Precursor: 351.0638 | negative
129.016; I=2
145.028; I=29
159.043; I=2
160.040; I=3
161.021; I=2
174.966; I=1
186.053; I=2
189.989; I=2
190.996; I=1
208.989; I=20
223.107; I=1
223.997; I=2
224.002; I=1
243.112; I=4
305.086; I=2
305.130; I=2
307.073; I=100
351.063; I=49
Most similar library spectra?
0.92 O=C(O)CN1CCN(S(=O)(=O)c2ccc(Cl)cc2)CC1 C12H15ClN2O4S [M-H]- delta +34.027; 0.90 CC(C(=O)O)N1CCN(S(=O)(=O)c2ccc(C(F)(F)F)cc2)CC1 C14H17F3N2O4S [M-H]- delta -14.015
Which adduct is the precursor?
[M-H]-
Formula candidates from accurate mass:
C13H15F3N2O4S (+1.7 ppm), C19H16N2OS2 (+1.9 ppm), C11H20F3O5PS (-3.0 ppm); 138 CHNOPSFCl formulas within 10 ppm
Assigned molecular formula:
C13H15F3N2O4S
Calculated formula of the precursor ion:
C13H14F3N2O4S-
From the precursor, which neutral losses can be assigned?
CO2 (carbon dioxide) to 307.073
Canonical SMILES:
O=C(O)CN1CCN(S(=O)(=O)c2cccc(C(F)(F)F)c2)CC1
What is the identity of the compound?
2-{4-[3-(trifluoromethyl)benzenesulfonyl]piperazin-1-yl}acetic acid
Which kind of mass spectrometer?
Bruker timsTOF Pro 2
Energy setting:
20/40/60 eV combined
Collision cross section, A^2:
179.6
